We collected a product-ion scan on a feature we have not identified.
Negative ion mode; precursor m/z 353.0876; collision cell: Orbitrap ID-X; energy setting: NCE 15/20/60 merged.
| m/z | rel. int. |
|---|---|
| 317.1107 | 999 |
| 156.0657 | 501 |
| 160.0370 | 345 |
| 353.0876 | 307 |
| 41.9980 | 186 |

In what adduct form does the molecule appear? [M+Cl]-. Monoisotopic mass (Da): 318.1191. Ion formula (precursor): C14H17ClF3N2O3-. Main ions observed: 317.1107 C14H16F3N2O3-, 160.0370 C7H5F3N-, 156.0657 C7H10NO3-. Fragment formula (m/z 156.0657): C7H10NO3-. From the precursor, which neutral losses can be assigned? ClH (hydrogen chloride) to 317.1107. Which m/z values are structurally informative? 41.9980 = cyanate. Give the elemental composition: C14H17F3N2O3. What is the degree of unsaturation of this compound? 6. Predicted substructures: alcohol, urea, benzene ring, trifluoromethyl. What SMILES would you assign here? O=C(NCC1(O)CCOCC1)Nc1ccccc1C(F)(F)F.
